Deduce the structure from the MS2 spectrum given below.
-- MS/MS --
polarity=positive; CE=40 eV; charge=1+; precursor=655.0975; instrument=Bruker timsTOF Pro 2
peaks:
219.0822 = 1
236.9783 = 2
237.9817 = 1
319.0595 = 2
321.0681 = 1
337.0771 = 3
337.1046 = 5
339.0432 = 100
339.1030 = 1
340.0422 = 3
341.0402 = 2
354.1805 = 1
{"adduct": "[2M+Na]+", "neutral_mass": "316.0536", "formula": "C14H17ClO4S", "rdbe": "6", "smiles": "O=S(=O)(CC1CCCC1)c1cc2c(cc1Cl)OCCO2"}
